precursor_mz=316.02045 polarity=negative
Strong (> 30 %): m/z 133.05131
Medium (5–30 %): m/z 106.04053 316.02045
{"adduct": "[M-H]-", "neutral_mass": "317.0276", "formula": "C13H12BrN5", "smiles": "Cc1nnc2ccc(NCc3ccc(Br)cc3)nn12", "name": "N-[(4-bromophenyl)methyl]-3-methyl-[1,2,4]triazolo[4,3-b]pyridazin-6-amine", "instrument": "Orbitrap ID-X", "collision_energy": "NCE 30%"}
